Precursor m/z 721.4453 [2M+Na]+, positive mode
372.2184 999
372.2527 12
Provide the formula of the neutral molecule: C18H28FN5O. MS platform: Bruker timsTOF Pro 2. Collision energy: 20 eV. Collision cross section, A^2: 261.8.
